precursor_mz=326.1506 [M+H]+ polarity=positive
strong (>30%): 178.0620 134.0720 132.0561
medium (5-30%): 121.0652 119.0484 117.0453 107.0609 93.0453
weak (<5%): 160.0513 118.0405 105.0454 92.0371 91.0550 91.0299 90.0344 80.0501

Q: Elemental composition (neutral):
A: C18H19N3O3
Q: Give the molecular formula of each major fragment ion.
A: 178.0620 C8H8N3O2+, 134.0720 C7H8N3+, 132.0561 C7H6N3+, 121.0652 C8H9O+, 119.0484 C8H7O+, 118.0405 C6H4N3+, 117.0453 C7H5N2+
Q: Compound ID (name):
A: 2-(4-methoxyphenyl)propyl 3-methyl-3H-imidazo[4,5-b]pyridine-6-carboxylate
Q: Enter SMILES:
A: COc1ccc(C(C)COC(=O)c2cnc3c(c2)ncn3C)cc1
Q: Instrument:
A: Bruker timsTOF Pro 2
Q: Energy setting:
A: 60 eV
Q: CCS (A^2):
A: 171.9
